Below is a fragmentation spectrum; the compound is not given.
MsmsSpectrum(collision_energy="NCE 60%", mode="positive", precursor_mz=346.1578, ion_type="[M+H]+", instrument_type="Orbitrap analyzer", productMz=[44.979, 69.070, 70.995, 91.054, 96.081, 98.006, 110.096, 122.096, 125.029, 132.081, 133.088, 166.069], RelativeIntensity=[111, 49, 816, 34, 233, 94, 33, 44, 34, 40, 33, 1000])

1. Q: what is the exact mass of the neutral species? 345.1511
2. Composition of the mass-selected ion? C18H24N3O2S+
3. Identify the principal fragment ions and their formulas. 166.069 C9H12NS+; 122.096 C8H12N+; 98.006 C4H4NS+; 96.081 C6H10N+; 69.070 C5H9+
4. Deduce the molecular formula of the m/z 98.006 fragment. C4H4NS+
5. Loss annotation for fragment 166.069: C9H12N2O2
6. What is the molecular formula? C18H23N3O2S
7. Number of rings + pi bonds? 9
8. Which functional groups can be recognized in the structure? imide, urea, thiazole
9. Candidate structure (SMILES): O=C1NC(C2CC2)(C2CC2)C(=O)N1Cc1csc(C2CCCC2)n1
